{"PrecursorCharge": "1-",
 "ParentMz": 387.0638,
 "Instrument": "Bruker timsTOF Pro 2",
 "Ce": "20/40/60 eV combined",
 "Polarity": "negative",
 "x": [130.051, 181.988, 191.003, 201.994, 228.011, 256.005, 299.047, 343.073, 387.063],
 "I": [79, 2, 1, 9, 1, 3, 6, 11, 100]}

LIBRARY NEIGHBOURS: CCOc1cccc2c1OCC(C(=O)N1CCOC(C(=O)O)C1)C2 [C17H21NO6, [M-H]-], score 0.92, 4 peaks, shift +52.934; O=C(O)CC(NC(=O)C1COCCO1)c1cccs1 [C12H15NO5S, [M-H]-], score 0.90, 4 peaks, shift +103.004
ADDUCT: [M-H]-
CANDIDATE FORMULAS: C16H13ClF4N4O (-0.8 ppm), C14H18ClFN6S2 (+1.0 ppm), C16H15F3N2O4S (+1.6 ppm), C12H17ClF3N4O3P (+8.2 ppm); 209 CHNOPSFCl formulas within 10 ppm
FORMULA: C16H15F3N2O4S
PRECURSOR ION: C16H14F3N2O4S-
FRAGMENTS: 343.073 C15H14F3N2O2S-; 201.994 C8H3F3NS-; 130.051 C5H8NO3-
SMILES: O=C(O)C1CN(C(=O)CCc2nc3cc(C(F)(F)F)ccc3s2)CCO1
